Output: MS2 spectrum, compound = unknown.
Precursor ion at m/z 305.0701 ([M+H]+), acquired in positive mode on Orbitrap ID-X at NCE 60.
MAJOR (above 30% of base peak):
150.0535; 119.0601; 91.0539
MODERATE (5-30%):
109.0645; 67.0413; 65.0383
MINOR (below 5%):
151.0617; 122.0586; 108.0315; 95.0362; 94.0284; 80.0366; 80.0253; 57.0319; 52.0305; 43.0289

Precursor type [M+H]+; M(neutral) = 305.0701 - 1.0073 = 304.0628 Da.
Formula: C13H12N4O3S, -0.6 ppm, RDBE 10 (one of 32 candidates at 5 ppm).
Fragment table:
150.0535 C6H6N4O+, loss of C7H7O2S
91.0539 C7H7+, loss of C6H6N4O3S
Cleaved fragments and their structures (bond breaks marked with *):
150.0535 *n1nc(-c2ccco2)nc1N
91.0539 *c1ccc(C)cc1
Structure: Cc1ccc(S(=O)(=O)n2nc(-c3ccco3)nc2N)cc1 (C13H12N4O3S).
